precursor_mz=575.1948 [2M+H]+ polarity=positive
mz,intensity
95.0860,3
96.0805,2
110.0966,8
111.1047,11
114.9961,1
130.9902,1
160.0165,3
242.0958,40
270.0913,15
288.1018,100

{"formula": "C11H17N3O4S", "fragments": "242.0958 C10H16N3O2S+, 160.0165 C4H6N3O2S+, 111.1047 C7H13N+, 110.0966 C7H12N+, 95.0860 C7H11+", "rdbe": "5", "smiles": "CC(C)C1(C(=O)O)CCN(S(=O)(=O)c2c[nH]cn2)C1", "instrument": "Bruker timsTOF Pro 2", "collision_energy": "20/40/60 eV combined", "ccs": "224.1"}
